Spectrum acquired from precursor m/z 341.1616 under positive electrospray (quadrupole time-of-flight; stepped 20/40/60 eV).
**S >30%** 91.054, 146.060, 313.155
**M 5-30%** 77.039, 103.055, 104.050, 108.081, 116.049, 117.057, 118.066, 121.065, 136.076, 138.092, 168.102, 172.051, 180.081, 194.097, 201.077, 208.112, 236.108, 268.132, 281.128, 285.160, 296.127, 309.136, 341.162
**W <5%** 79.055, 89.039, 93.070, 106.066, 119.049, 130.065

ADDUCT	[M+H]+
NEUTRAL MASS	340.1535
CANDIDATE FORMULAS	C18H20N4O3 (+2.3 ppm), C11H25FN6OS2 (+8.2 ppm), C11H25N4O6P (+9.3 ppm), C16H19F3N4O (+9.5 ppm); 48 CHNOPSFCl formulas within 10 ppm
FORMULA	C18H20N4O3
FRAGMENTS	309.136 C17H17N4O2+; 172.051 C9H6N3O+; 168.102 C9H14NO2+; 146.060 C9H8NO+; 136.076 C8H10NO+; 103.055 C8H7+; 91.054 C7H7+; 77.039 C6H5+
DIAGNOSTIC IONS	77.039 = phenyl
GROUPS	ester, amide, methoxy, benzene ring, piperidine
SMILES	COC(=O)C1CC12CCN(C(=O)c1nn[nH]c1-c1ccccc1)CC2
